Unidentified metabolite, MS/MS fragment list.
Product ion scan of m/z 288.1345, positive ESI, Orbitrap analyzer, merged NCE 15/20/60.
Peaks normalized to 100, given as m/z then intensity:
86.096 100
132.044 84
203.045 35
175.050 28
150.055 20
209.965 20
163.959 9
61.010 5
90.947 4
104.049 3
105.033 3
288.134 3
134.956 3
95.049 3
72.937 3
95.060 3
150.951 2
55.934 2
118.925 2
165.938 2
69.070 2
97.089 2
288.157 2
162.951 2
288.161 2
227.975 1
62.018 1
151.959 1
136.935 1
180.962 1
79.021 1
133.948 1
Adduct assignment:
[M+H]+
So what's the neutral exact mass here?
287.1270
What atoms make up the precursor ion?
C15H18N3O3+
Interpreted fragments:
203.045 C10H7N2O3+; 175.050 C9H7N2O2+; 86.096 C5H12N+
Which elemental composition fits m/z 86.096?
C5H12N+
What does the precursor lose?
C5H11N (piperidine) to 203.045
Which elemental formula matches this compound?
C15H17N3O3
Compute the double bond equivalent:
9
Does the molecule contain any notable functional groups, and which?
amide, benzene ring, piperidine, pyrimidine
Annotation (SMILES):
O=C(Cn1c(=O)[nH]c(=O)c2ccccc21)N1CCCCC1
